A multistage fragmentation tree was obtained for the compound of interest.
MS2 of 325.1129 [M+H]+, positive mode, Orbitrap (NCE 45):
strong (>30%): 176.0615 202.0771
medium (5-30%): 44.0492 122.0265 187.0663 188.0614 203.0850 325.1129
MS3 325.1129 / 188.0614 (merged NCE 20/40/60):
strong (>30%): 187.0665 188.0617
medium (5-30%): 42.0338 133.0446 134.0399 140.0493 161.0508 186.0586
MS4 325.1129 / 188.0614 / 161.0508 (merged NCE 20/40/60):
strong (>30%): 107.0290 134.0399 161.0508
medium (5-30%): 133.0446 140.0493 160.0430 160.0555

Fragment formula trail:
C14H18FN4O2S+, minus C4H11NO2S gives C10H7FN3+, minus CHN gives C9H6FN2+
Elemental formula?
C14H17FN4O2S
Q: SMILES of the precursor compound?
CN(CC1CN(c2ncnc3cc(F)ccc23)C1)S(C)(=O)=O
